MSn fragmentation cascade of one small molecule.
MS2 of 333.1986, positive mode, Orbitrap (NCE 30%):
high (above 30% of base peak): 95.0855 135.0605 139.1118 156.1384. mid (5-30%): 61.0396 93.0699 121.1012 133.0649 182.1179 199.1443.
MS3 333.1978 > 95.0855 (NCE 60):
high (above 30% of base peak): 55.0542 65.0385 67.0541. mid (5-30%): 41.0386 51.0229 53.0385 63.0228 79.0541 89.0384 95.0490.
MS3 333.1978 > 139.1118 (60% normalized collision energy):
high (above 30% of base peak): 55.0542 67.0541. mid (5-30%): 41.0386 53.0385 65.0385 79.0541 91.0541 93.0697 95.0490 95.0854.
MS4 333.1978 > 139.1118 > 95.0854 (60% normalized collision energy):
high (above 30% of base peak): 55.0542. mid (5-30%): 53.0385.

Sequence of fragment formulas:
C19H26FN2O2+ -(C12H15FN2O2)-> C7H11+
C19H26FN2O2+ -(C10H11FN2O)-> C9H15O+ -(C2H4O)-> C7H11+
1. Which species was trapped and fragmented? [M+H]+
2. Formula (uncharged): C19H25FN2O2
3. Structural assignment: O=C(NC1CCc2c(F)cccc21)NC1CCCC12CCOCC2
